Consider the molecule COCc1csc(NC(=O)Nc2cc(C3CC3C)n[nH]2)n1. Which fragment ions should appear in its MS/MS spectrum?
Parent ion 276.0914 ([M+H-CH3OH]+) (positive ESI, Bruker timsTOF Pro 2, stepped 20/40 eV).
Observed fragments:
masses: [113.0192, 148.0895, 164.0832, 223.0522, 242.1040]
heights: [678, 609, 1000, 632, 241]
assignment: [null, null, "C8H10N3O+", "C8H9N5OS+", null]
Collision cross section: 162.9
